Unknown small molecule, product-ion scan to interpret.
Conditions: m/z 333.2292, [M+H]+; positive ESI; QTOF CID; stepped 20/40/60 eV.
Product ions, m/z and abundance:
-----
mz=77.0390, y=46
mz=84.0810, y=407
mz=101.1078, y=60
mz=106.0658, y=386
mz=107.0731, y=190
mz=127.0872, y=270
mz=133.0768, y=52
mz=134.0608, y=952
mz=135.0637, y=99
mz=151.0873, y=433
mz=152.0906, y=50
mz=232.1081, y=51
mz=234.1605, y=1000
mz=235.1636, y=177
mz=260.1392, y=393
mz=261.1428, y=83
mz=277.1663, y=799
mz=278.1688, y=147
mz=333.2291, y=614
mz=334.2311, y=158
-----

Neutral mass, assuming [M+H]+: 333.2292 - 1.0073 = 332.2219 Da.
At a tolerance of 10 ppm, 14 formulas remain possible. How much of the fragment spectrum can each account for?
C18H28N4O2 +2.1 ppm, 88%
C16H33N2O3P -2.9 ppm, 55%
C13H29ClN8 +4.7 ppm, 62%
C11H25FN10O +6.7 ppm, 70%
C16H27F3N4 +9.5 ppm, 59%
C18H28N4O2 accounts for the largest share of fragment intensity and is selected (+2.1 ppm, RDBE 7).
Assigned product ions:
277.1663 C14H21N4O2+, loss of butene (C4H8)
260.1392 C14H18N3O2+, loss of C4H11N
234.1605 C13H20N3O+, loss of C5H9NO
151.0873 C8H11N2O+, loss of C10H18N2O
134.0608 C8H8NO+, loss of C10H21N3O
127.0872 C6H11N2O+, loss of C12H18N2O
106.0658 C7H8N+, loss of C11H21N3O2
101.1078 C5H13N2+, loss of C13H16N2O2
84.0810 C5H10N+, loss of C13H19N3O2; tetrahydropyridinium (piperidine type)
Interpreted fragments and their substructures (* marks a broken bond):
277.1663 *NC(=O)N1CCC(NC(=O)Cc2ccc(C)nc2)CC1
260.1392 *C(=O)N1CCC(NC(=O)Cc2ccc(C)nc2)CC1
234.1605 *N1CCC(NC(=O)Cc2ccc(C)nc2)CC1
151.0873 *NC(=O)Cc1ccc(C)nc1
Pretty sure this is Cc1ccc(CC(=O)NC2CCN(C(=O)NC(C)(C)C)CC2)cn1 - formula checks out as C18H28N4O2.
